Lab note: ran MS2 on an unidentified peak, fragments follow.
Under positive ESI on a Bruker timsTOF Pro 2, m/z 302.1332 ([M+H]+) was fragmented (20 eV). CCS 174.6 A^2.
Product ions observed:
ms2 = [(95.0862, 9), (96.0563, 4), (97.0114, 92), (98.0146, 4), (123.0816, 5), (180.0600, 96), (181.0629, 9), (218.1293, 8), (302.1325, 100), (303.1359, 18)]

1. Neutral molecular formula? C16H19N3OS
2. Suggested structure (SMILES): O=C(Nc1ccnn1Cc1ccsc1)C1CC2CCC1C2
